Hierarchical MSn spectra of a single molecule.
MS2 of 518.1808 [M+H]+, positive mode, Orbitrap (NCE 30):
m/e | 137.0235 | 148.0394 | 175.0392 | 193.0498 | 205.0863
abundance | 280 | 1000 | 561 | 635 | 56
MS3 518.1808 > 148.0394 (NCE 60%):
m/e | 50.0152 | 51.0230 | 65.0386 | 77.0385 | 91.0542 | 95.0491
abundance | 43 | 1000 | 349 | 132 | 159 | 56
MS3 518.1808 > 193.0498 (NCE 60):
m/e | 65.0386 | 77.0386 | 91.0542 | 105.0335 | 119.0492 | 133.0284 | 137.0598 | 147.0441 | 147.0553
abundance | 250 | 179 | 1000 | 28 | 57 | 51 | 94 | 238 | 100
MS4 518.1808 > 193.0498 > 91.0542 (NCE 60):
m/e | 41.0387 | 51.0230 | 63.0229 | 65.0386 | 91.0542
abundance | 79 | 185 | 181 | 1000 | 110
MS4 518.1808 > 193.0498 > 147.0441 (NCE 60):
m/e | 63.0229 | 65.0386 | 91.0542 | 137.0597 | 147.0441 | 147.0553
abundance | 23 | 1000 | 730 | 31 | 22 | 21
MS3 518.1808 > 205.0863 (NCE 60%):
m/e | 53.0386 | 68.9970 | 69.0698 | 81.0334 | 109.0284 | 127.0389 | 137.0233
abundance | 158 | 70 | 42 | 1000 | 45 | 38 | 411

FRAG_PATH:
C29H28NO8+ -(C21H22O6)-> C8H6NO2+
C29H28NO8+ -(C19H19NO4)-> C10H9O4+ -(C3H2O4)-> C7H7+
C29H28NO8+ -(C19H19NO4)-> C10H9O4+ -(CH2O2)-> C9H7O2+
C29H28NO8+ -(C17H15NO5)-> C12H13O3+
What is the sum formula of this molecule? C29H27NO8
Which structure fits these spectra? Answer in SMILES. O=C(O)CCc1cc(C(=O)c2ccc(OC3CCCC3)cc2O)ccc1OCc1ccc2c(=O)[nH]oc2c1
